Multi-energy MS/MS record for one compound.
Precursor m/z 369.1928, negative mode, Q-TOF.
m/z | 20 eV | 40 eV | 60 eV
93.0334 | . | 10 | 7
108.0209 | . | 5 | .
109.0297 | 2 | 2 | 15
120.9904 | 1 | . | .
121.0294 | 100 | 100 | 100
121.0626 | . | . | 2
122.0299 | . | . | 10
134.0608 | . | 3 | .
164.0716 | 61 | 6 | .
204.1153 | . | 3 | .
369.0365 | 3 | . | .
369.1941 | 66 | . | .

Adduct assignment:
[M-H]-
Product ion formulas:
164.0716 C9H10NO2-; 121.0294 C7H5O2-; 109.0297 C6H5O2-; 93.0334 C6H5O-
Provide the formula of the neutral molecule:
C20H26N4O3
Structural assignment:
Cn1cc(NC(=O)N2CCOc3cc(O)ccc3C2)c(C2CCCCC2)n1
